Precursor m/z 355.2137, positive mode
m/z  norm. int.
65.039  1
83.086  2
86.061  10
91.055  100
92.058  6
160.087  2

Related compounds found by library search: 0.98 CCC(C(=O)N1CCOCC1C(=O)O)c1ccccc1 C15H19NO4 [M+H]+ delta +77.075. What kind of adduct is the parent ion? [M+H]+. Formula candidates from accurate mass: C20H26N4O2 (+2.4 ppm), C10H24F2N10O2 (+3.5 ppm), C15H27ClN8 (+4.8 ppm); 38 CHNOPSFCl formulas within 10 ppm. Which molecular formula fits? C20H26N4O2. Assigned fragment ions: 91.055 C7H7+, 86.061 C4H8NO+. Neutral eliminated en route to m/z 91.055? C13H20N4O2. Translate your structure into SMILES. C1(C)(C)CC(C(=O)N2CCOCC2c2ncnn2Cc2ccccc2)C1. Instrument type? Bruker timsTOF Pro 2. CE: 60 eV. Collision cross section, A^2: 187.9.
